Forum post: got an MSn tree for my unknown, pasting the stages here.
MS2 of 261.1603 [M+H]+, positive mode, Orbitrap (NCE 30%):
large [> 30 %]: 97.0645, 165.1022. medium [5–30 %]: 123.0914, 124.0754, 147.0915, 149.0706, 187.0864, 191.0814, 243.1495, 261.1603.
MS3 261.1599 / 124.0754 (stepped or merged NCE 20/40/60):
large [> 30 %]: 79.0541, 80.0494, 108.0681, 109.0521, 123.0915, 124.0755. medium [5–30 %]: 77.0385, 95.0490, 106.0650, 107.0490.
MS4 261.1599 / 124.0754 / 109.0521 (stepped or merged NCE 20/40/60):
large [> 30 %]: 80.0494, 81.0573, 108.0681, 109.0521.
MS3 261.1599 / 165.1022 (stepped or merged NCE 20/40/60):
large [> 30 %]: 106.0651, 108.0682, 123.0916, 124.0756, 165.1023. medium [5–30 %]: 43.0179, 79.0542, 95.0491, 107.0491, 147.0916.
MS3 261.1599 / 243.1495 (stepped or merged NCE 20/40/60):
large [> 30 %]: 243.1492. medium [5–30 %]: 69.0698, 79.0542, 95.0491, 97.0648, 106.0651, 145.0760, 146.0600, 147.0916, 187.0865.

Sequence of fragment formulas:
C15H21N2O2+, minus C6H8O gives C9H13N2O+
C15H21N2O2+, minus H2O gives C15H19N2O+
Question: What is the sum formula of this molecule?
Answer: C15H20N2O2
Question: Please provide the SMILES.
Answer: CC(=O)Nc1cccc(NC(=O)C2CC2(C)C)c1C
